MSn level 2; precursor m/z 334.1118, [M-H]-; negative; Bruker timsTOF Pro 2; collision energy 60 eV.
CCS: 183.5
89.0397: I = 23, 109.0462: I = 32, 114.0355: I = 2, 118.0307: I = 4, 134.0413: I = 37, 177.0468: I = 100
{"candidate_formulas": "C18H14FN5O (+2.5 ppm), C13H23ClN3O3P (+7.5 ppm), C7H20ClF2N9S (-8.4 ppm), C12H19ClFN5O3 (+9.0 ppm), C17H22ClN3S (-9.6 ppm); 59 CHNOPSFCl formulas within 10 ppm", "formula": "C18H14FN5O", "fragments": "134.0413 C8H5FN-; 118.0307 C7H4NO-; 109.0462 C7H6F-; 89.0397 C7H5-", "groups": "amide, nitrile, benzene ring, aryl fluoride", "smiles": "Cc1nc(NC(=O)c2ccc(C)c(F)c2)n(-c2ccc(C#N)cc2)n1"}
